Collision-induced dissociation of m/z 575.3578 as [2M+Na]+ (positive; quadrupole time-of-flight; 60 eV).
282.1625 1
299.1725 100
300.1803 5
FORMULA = C16H24N2O2
FRAGMENTS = 299.1725 C16H24N2NaO2+
